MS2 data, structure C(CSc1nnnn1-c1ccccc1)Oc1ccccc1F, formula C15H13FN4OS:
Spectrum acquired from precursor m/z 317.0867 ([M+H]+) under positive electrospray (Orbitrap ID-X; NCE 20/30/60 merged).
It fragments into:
# Product m/z	relative abundance	ion
91.0540	439	C7H7+
109.0446	440	C7H6F+
115.0010	422
117.0446	198
139.0553	783	C8H8FO+
142.9960	999
149.0167	296
150.0245	259
171.0274	590	C8H8FOS+
177.0481	175
274.0699	311
317.0852	325	C15H14FN4OS+
